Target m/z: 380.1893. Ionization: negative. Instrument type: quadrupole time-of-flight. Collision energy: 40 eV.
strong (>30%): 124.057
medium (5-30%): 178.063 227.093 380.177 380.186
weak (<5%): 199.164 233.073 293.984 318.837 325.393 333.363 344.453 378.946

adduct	[M-H]-
formula	C21H24FN5O
precursor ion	C21H23FN5O-
smiles	Cc1ccc(NC(=O)C(C)N2CCC(c3nnc4ccccn34)CC2)cc1F
